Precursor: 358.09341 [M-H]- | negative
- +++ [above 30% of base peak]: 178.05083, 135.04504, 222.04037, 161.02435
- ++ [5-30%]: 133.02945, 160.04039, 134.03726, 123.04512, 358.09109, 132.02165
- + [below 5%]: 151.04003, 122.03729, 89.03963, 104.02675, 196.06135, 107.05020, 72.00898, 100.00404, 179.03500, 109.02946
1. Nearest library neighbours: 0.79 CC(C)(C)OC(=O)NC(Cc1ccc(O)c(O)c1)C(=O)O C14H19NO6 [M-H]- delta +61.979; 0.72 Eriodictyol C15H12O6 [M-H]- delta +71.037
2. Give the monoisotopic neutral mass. 359.1005
3. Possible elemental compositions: C18H17NO7 (+0.5 ppm), C13H26ClNO4S2 (+4.2 ppm), C12H26NO5PS2 (+4.7 ppm); 48 CHNOPSFCl formulas within 5 ppm
4. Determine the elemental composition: C18H17NO7
5. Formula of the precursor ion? C18H16NO7-
6. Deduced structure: O=C(C=Cc1ccc(O)c(O)c1)NC(Cc1ccc(O)c(O)c1)C(=O)O
7. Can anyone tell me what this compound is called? trans-Clovamide
8. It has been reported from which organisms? Trifolium pratense, Theobroma cacao
9. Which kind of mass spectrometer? Orbitrap ID-X, MSn scans merged into one pseudo-MS2
10. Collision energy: stepped or merged NCE 20/30/40/60
